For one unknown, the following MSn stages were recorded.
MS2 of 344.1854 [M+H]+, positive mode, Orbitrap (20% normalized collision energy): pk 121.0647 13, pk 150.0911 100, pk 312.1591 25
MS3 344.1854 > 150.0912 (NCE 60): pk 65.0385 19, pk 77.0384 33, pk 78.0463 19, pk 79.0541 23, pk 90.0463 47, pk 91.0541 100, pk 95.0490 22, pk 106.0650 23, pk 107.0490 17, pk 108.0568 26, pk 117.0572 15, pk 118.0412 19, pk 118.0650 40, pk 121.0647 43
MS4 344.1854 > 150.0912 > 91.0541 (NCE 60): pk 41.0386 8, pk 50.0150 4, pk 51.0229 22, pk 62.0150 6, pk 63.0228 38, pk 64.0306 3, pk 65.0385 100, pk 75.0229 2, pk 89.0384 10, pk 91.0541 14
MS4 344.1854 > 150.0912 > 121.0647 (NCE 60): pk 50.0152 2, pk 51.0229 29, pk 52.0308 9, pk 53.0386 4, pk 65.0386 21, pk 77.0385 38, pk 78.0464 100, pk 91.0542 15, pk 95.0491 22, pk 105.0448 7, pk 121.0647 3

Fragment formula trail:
C20H26NO4+ -(C11H14O3)-> C9H12NO+ -(C2H5NO)-> C7H7+
C20H26NO4+ -(C11H14O3)-> C9H12NO+ -(CH3N)-> C8H9O+
- Molecular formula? C20H25NO4
- Structure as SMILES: c1(CCC(=O)NCC(OC)c2cccc(OC)c2)ccc(OC)cc1
